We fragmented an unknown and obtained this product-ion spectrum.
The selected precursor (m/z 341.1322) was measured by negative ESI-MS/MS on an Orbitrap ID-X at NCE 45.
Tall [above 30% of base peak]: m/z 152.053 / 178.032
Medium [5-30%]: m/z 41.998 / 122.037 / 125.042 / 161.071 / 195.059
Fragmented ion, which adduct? [M-H]-
Exact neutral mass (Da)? 342.1402
Calculated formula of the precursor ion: C19H21N2O2S-
Give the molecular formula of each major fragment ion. 178.032 C9H8NOS-, 152.053 C8H10NS-, 41.998 CNO-
Which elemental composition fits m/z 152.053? C8H10NS-
The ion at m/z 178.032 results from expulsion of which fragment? C10H13NO
Which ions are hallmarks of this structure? 41.998 = cyanate
Formula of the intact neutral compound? C19H22N2O2S
Unsaturation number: 10
Functional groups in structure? amide; benzene ring; thiophene
Proposed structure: CCC(C(=O)Nc1sc2c(c1C(N)=O)CCCC2)c1ccccc1
